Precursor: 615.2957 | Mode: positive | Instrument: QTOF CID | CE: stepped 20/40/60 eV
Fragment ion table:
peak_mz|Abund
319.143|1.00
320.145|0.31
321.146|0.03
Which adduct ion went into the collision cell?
[2M+Na]+
MolecularFormula:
C18H20N2O2
Major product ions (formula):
319.143 C18H20N2NaO2+
